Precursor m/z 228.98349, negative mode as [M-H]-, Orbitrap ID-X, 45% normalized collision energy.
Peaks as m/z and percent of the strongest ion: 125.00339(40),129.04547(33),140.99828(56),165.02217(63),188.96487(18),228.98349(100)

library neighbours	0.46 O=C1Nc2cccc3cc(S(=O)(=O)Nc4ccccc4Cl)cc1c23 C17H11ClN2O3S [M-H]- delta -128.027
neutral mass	229.9917
formula	C8H7ClN2O2S
neutral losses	O2S (sulfur dioxide) to 165.02217
smiles	CC1=NS(=O)(=O)c2cc(Cl)ccc2N1
name	diazoxide
